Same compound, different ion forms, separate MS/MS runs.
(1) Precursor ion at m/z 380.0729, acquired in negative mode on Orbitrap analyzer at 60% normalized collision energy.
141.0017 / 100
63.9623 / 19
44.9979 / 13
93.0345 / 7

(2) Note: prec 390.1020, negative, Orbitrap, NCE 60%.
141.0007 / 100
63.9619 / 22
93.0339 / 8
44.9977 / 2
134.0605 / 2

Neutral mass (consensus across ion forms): 345.1035 from 380.0729 as [M+Cl]-; 345.1038 from 390.1020 as [M+HCOO]-
Composition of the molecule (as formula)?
C18H19NO4S
Give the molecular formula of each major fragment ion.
from the [M+Cl]- precursor, 141.0017 C6H5O2S-, 63.9623 O2S-
What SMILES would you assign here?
CC(=O)c1cccc(NC(=O)CCCS(=O)(=O)c2ccccc2)c1
